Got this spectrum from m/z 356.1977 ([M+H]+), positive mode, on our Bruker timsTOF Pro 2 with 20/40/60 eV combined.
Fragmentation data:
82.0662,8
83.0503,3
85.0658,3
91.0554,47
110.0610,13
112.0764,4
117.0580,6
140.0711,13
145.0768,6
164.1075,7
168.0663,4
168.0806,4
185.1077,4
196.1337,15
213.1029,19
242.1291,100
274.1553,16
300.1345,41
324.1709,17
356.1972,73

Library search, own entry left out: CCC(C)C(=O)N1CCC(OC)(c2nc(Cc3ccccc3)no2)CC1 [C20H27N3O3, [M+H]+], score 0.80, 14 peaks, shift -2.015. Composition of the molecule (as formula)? C20H25N3O3. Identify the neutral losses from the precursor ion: CH4O (methanol) to 324.1709. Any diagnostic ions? 91.0554 = benzyl/tropylium. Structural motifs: amide; methoxy; benzene ring; piperidine. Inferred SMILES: COC1(c2nc(Cc3ccccc3)no2)CCN(C(=O)CC2CC2)CC1.
